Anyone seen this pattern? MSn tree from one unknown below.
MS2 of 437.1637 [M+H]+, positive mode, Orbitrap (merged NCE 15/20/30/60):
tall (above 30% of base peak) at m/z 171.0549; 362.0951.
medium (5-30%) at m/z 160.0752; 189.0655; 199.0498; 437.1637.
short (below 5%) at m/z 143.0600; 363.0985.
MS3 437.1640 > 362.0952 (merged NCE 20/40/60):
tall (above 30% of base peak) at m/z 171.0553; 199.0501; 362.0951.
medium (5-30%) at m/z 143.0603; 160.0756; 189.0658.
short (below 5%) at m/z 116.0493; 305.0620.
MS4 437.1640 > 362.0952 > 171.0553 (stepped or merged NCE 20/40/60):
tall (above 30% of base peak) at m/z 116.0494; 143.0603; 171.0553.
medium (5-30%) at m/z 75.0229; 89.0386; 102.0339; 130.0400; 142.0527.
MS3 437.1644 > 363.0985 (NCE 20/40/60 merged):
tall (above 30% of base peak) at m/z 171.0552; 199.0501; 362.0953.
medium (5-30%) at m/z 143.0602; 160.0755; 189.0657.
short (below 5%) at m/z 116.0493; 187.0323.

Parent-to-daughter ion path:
C23H25N4O3S+ -(C3H9NO)-> C20H16N3O2S+
Q: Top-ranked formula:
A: C23H24N4O3S
Q: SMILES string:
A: COCCNC(=O)CSc1nc2c([nH]c3ccccc32)c(=O)n1-c1cccc(C)c1C
